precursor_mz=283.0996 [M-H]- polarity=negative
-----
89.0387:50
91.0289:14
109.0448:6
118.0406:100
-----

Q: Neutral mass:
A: 284.1073
Q: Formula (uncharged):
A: C15H13FN4O
Q: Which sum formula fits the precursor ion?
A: C15H12FN4O-
Q: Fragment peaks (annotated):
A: 118.0406 C6H4N3-; 109.0448 C7H6F-; 89.0387 C7H5-
Q: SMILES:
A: Cc1cccc(C(=O)NCc2nc3cccnc3[nH]2)c1F
Q: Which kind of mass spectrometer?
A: Bruker timsTOF Pro 2
Q: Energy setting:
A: 60 eV
Q: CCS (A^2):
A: 183.4
